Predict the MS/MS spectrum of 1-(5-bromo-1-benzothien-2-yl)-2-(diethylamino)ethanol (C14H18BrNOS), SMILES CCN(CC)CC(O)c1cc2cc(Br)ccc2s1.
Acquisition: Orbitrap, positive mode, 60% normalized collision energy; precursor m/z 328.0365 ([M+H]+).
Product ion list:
160.0342:100[C10H8S+] 86.0964:39[C5H12N+] 265.9635:18[C11H9BrNS+] 187.0452:16 224.9370:15[C9H6BrS+] 56.0495:11[C3H6N+] 238.9525:11[C10H8BrS+] 81.0573:10[C5H7N+] 280.9871:9[C12H12BrNS+] 148.0343:8[C9H8S+] 58.0651:7[C3H8N+] 161.0420:7[C10H9S+] 186.0374:6 216.0844:6[C13H14NS+] 147.0264:5[C9H7S+] 80.0495:5[C5H6N+] 94.0652:4 134.0186:4[C8H6S+] 237.9446:4[C10H7BrS+] 252.9558:4[C10H8BrNS+]
